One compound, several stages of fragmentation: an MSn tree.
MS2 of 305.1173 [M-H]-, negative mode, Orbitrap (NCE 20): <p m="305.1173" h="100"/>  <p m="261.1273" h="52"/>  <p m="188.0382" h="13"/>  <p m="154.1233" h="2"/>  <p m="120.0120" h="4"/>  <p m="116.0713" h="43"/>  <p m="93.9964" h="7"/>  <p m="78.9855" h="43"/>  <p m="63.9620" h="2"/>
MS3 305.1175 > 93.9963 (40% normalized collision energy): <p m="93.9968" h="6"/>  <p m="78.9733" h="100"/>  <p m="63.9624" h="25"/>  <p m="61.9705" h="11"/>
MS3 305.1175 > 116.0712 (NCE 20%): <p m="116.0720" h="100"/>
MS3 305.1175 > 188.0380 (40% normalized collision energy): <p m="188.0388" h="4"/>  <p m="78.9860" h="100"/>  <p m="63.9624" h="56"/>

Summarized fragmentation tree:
C12H21N2O5S- -(C11H17NO3)-> CH4NO2S-
C12H21N2O5S- -(C7H11NO3S)-> C5H10NO2-
C12H21N2O5S- -(C5H11NO2)-> C7H10NO3S-
{"formula": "C12H22N2O5S", "smiles": "CCCN(CC(=O)O)C(=O)C1CCN(S(C)(=O)=O)CC1"}
